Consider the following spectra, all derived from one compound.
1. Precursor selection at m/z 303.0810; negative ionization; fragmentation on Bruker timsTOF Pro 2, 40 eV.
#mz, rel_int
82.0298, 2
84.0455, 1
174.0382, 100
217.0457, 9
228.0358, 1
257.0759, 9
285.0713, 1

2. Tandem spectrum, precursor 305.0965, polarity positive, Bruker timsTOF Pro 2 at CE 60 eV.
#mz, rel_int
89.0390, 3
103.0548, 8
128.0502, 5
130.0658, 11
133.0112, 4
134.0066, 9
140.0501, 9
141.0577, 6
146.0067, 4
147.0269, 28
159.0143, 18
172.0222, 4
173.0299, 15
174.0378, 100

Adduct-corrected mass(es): 304.0883 from 303.0810 as [M-H]-; 304.0892 from 305.0965 as [M+H]+.
Formula: C15H16N2O3S
Fragments: from the [M-H]- precursor, 257.0759 C14H13N2OS-, 217.0457 C11H9N2OS-, 174.0382 C10H8NS-
Smiles: c1c(C(=O)NCCCC(=O)O)cccc1-c1nc(C)cs1
Name: 4-{[3-(4-methyl-1,3-thiazol-2-yl)phenyl]formamido}butanoic acid
